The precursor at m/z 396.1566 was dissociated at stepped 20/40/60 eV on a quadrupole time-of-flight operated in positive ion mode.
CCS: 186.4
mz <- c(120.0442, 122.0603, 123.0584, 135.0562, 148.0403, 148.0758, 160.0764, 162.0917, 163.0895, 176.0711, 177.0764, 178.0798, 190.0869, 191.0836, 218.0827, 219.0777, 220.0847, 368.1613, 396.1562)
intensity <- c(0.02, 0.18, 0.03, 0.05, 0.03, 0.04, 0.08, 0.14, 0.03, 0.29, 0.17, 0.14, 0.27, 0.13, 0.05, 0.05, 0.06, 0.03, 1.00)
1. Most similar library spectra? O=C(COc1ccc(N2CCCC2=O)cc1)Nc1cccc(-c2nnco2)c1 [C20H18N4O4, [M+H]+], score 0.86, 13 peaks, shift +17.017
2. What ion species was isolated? [M+H]+
3. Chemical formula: C21H21N3O5
4. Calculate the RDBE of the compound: 13
5. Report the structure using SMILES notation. CC1Oc2ccc(NC(=O)COc3ccc(N4CCCC4=O)cc3)cc2NC1=O
